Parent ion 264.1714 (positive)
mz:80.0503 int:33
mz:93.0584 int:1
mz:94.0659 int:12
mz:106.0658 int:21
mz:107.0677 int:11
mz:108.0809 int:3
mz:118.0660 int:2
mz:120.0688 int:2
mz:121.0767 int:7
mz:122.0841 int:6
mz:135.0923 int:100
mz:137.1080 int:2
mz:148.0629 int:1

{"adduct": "[M+H]+", "formula": "C14H21N3O2", "rdbe": "6", "smiles": "CC(c1ccncc1)N(C)C(=O)NC1CCOCC1", "instrument": "Bruker timsTOF Pro 2", "collision_energy": "40 eV", "ccs": "168.5"}
